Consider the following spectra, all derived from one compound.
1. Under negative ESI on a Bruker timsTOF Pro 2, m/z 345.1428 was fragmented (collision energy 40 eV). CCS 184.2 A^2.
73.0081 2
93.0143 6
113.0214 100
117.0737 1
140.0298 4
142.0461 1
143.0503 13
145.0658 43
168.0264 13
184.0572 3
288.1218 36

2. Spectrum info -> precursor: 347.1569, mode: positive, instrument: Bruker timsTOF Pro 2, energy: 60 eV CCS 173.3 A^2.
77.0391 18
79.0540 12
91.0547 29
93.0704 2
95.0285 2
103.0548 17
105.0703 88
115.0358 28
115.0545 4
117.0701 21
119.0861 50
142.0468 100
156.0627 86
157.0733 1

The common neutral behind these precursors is 346.1501 from 345.1428 as [M-H]-, 346.1496 from 347.1569 as [M+H]+.
formula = C19H20F2N2O2
fragments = from the [M-H]- precursor, 288.1218 C17H16F2NO-; 168.0264 C8H4F2NO-; 145.0658 C10H9O-; 143.0503 C10H7O-; 113.0214 C6H3F2-
smiles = CNC(=O)C(NC(=O)CCc1ccccc1C)c1ccc(F)c(F)c1
